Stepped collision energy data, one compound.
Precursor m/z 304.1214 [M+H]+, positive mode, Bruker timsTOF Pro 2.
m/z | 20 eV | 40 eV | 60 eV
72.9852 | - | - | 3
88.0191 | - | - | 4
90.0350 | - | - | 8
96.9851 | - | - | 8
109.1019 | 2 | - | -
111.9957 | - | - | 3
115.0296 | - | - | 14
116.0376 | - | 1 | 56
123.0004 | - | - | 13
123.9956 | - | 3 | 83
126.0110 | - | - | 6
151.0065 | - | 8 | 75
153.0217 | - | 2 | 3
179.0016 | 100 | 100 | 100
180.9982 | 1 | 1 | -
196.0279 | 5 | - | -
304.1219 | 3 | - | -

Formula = C16H18ClN3O
Smiles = O=C(NCC1CC1C1CCC1)c1cnn2cccc(Cl)c12
Name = rac-4-chloro-N-{[(1R,2S)-2-cyclobutylcyclopropyl]methyl}pyrazolo[1,5-a]pyridine-3-carboxamide
